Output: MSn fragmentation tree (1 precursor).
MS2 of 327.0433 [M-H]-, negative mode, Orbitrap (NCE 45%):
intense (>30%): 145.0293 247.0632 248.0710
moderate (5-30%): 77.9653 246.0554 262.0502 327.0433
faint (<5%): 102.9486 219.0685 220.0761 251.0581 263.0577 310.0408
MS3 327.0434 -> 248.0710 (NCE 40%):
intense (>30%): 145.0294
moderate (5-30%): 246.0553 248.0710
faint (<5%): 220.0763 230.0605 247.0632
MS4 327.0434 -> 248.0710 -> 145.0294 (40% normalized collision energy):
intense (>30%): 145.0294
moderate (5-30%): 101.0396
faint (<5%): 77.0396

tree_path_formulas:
C16H11N2O4S- -(HNO2S)-> C16H10NO2-
Formula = C16H12N2O4S
Class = Naphthalenes / Naphthoquinones
Smiles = NS(=O)(=O)c1ccc(NC2=CC(=O)c3ccccc3C2=O)cc1
